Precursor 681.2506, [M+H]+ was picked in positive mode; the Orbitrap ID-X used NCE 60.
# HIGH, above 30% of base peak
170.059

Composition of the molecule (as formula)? C44H32N4O4. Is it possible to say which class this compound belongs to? Chlorins. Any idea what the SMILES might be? Oc1cccc(-c2c3nc(c(-c4cccc(O)c4)c4ccc([nH]4)c(-c4cccc(O)c4)c4nc(c(-c5cccc(O)c5)c5ccc2[nH]5)CC4)C=C3)c1. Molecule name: Temoporfin.
